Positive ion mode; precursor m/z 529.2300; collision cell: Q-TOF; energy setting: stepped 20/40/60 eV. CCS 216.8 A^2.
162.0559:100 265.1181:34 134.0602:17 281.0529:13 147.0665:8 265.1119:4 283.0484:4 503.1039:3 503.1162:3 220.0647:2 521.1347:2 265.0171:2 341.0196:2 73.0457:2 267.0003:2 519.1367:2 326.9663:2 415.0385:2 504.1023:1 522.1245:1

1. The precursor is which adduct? [2M+H]+
2. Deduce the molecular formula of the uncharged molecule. C13H16N2O4
3. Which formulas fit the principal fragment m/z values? 265.1181 C13H17N2O4+, 162.0559 C9H8NO2+, 134.0602 C8H8NO+
4. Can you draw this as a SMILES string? C(=O)(OCC(=O)NCC)c1cccc(NC(C)=O)c1
